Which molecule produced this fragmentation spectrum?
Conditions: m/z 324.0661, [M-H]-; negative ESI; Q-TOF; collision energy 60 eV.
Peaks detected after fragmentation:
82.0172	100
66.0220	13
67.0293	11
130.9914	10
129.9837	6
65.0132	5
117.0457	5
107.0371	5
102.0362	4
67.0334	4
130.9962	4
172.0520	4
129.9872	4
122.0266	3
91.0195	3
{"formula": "C13H15N3O5S", "name": "3-(1H-imidazole-4-sulfonamido)-4-propoxybenzoic acid", "smiles": "CCCOc1ccc(C(=O)O)cc1NS(=O)(=O)c1c[nH]cn1"}
